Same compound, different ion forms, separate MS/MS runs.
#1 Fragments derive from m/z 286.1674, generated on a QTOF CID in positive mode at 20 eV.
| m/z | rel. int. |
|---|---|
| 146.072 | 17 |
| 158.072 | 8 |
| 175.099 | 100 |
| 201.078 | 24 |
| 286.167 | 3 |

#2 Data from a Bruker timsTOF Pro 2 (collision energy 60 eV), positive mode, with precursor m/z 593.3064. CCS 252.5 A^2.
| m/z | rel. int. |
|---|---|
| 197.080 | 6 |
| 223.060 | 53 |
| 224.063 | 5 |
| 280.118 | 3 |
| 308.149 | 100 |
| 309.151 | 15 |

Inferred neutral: 285.1601 from 286.1674 as [M+H]+, 285.1586 from 593.3064 as [2M+Na]+
Deduce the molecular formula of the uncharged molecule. C15H19N5O. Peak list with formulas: from the [2M+Na]+ precursor, 308.149 C15H19N5NaO+, 223.060 C10H8N4NaO+, 197.080 C9H10N4Na+. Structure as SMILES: O=C(NCc1nncn1-c1ccccc1)NCC1CCC1.
